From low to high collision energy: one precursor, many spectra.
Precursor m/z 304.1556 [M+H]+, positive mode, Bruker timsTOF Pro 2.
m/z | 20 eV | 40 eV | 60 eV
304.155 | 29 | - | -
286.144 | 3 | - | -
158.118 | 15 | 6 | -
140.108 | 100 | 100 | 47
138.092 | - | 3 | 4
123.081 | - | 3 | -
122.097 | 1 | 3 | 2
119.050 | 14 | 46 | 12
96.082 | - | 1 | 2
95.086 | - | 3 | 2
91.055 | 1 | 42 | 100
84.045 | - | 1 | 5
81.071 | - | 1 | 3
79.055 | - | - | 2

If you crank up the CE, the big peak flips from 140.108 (C8H14NO+) to 91.055 (C7H7+).
What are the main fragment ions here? 158.118 C8H16NO2+, 140.108 C8H14NO+, 119.050 C8H7O+, 91.055 C7H7+. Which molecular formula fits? C17H21NO4. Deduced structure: O=C(O)CCC1CCCCN1C(=O)C1COc2ccccc21.
